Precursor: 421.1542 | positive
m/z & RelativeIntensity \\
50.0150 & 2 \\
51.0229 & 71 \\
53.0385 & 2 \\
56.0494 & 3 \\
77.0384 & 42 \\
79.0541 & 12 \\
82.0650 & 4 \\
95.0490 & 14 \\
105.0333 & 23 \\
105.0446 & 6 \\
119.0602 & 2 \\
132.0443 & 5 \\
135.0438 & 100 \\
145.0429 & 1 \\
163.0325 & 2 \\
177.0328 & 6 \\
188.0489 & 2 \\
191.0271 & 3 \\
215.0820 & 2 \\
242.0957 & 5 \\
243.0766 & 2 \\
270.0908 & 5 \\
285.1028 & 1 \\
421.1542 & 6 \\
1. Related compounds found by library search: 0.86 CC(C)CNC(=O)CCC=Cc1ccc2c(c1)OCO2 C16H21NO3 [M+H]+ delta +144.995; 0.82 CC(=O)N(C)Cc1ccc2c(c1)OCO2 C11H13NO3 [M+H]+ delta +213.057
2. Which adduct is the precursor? [M+H]+
3. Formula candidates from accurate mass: C19H24N4O5S (+0.4 ppm), C10H23F6N6O3P (-1.0 ppm), C20H25F4O3P (-2.0 ppm); 92 CHNOPSFCl formulas within 5 ppm
4. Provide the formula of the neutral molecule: C19H24N4O5S
5. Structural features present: amide; sulfonamide; benzene ring; piperidine; imidazole
6. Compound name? N-[(2H-1,3-BENZODIOXOL-5-YL)METHYL]-1-[(1-ETHYL-1H-IMIDAZOL-4-YL)SULFONYL]PIPERIDINE-4-CARBOXAMIDE
7. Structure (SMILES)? CCn1cnc(S(=O)(=O)N2CCC(C(=O)NCc3ccc4c(c3)OCO4)CC2)c1
8. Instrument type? Orbitrap ID-X, MSn scans merged into one pseudo-MS2
9. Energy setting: NCE 20/30/40/60 merged
